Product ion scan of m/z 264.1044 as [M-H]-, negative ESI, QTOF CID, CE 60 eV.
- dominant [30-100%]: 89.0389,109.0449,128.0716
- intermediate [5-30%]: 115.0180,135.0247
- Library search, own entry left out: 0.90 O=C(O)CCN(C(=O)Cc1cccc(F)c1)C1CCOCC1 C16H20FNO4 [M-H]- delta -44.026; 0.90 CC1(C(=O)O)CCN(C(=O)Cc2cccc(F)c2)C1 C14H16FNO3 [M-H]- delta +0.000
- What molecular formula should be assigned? C14H16FNO3
- Neutral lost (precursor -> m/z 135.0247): C6H11NO2
- Substructure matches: carboxylic acid; amide; benzene ring; aryl fluoride
- Structure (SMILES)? O=C(O)CC(NC(=O)Cc1cccc(F)c1)C1CC1
